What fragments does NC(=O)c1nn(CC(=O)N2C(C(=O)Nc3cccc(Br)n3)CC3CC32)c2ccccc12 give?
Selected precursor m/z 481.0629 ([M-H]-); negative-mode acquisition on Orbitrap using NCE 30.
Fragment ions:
> 309.098: 100% C16H13N4O3-
> 280.008: 72% C11H11BrN3O-
> 170.956: 31% C5H4BrN2-
> 160.051: 12% C8H6N3O-
> 266.093: 10% C15H12N3O2-
> 78.919: 6% Br-
> 91.030: 3% C5H3N2-
> 108.045: 3% C6H6NO-
> 200.046: 2% C10H6N3O2-
